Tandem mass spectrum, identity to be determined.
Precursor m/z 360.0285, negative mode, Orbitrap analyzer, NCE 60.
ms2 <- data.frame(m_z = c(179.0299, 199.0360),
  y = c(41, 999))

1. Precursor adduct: [M+Cl]-
2. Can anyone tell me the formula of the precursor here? C15H11Cl2F3N3-
3. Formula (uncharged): C15H11ClF3N3
4. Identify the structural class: Organoheterocyclic compounds / Benzimidazoles
5. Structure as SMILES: Nc1nc2cc(C(F)(F)F)ccc2n1Cc1ccc(Cl)cc1
